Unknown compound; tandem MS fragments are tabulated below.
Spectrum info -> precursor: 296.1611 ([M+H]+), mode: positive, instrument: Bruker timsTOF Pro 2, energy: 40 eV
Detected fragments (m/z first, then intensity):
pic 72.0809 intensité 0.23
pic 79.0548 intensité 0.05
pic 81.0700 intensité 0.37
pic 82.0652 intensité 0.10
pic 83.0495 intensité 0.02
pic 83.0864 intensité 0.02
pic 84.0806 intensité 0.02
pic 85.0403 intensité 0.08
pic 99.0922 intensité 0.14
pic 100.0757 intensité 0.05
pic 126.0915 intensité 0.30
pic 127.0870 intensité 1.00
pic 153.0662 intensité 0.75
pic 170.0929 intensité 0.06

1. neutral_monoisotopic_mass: 295.1532
2. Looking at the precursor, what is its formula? C14H22N3O4+
3. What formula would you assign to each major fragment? 153.0662 C7H9N2O2+, 127.0870 C6H11N2O+, 126.0915 C7H12NO+, 81.0700 C6H9+, 72.0809 C4H10N+
4. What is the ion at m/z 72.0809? C4H10N+
5. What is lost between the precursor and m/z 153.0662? C7H13NO2
6. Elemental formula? C14H21N3O4
7. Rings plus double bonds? 6
8. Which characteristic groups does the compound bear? carboxylic acid; urea
9. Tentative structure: CC(C)c1cc(NC(=O)NC2CCC(C(=O)O)CC2)no1
10. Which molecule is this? 4-({[5-(propan-2-yl)-1,2-oxazol-3-yl]carbamoyl}amino)cyclohexane-1-carboxylic acid
